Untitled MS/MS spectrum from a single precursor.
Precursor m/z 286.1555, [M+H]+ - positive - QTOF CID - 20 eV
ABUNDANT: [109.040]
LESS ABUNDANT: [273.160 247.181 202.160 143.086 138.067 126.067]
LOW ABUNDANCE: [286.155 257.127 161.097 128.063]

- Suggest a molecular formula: C16H19N3O2
- Proposed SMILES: Cn1cc(C(=O)NCC2CCOC2c2ccccc2)cn1
